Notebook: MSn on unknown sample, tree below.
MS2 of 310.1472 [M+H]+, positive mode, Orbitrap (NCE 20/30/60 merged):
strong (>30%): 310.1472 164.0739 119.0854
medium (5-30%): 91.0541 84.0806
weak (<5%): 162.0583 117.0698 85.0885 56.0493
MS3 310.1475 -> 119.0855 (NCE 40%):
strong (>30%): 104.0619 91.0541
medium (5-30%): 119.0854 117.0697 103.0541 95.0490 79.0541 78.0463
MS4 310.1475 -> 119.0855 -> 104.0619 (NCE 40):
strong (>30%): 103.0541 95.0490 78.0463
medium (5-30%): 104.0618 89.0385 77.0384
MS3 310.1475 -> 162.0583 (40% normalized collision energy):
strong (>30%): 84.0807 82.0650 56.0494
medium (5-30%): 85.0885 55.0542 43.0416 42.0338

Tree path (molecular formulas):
C16H24NO3S+ -(C7H13NO3S)-> C9H11+ -(CH3)-> C8H8+
C16H24NO3S+ -(C10H12O)-> C6H12NO2S+
Assigned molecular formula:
C16H23NO3S
Can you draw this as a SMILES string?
O=C(Cc1cccc(CC)c1)N1CCC(CS(C)(=O)=O)C1
